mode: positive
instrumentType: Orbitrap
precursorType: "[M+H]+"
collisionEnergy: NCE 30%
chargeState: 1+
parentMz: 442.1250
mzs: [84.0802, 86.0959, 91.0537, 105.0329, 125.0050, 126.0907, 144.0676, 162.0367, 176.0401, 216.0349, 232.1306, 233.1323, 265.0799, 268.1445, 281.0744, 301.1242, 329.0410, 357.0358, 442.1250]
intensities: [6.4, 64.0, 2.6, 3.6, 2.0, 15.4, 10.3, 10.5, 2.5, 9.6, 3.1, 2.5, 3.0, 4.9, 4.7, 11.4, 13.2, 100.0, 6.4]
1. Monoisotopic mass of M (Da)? 441.1181
2. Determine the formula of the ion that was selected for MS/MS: C22H24N3O3S2+
3. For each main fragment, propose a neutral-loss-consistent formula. 357.0358 C17H13N2O3S2+; 329.0410 C16H13N2O2S2+; 281.0744 C16H13N2OS+; 216.0349 C11H8N2OS+; 144.0676 C9H8N2+; 126.0907 C7H12NO+; 86.0959 C5H12N+; 84.0802 C5H10N+
4. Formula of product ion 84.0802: C5H10N+
5. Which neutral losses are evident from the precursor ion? C5H11N (piperidine) to 357.0358
6. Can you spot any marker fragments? 84.0802 = tetrahydropyridinium (piperidine type)
7. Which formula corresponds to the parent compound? C22H23N3O3S2
8. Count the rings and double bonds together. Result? 13
9. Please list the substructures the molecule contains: amide; sulfone; thioether; benzene ring; piperidine; imidazole
10. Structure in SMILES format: O=C(CSc1nc(-c2ccccc2)[nH]c1S(=O)(=O)c1ccccc1)N1CCCCC1
